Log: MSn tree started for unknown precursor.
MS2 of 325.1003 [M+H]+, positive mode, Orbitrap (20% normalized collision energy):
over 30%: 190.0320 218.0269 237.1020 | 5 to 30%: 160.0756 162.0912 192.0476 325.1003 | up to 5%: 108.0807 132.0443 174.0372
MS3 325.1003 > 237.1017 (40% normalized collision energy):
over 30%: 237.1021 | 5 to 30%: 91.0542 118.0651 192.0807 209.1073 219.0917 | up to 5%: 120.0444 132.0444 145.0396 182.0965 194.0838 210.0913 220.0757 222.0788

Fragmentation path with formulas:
C18H17N2O2S+ -(C3H4OS)-> C15H13N2O+
- Formula: C18H16N2O2S
- Please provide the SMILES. Cc1ccc(N2C(=O)CCSC23C(=O)Nc2ccccc23)cc1
